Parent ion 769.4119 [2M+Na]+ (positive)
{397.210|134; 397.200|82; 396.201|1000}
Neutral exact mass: 373.2114
Which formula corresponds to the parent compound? C19H27N5O3
MS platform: Bruker timsTOF Pro 2
Which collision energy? 20/40/60 eV combined
CCS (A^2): 264.3
